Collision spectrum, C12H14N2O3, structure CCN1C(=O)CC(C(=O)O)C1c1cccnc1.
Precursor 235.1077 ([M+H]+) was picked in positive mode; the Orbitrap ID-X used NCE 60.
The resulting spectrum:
>30%: 80.0492, 120.0807
5-30%: 44.0493, 84.0806, 91.0540, 118.0650, 146.0602, 164.0708
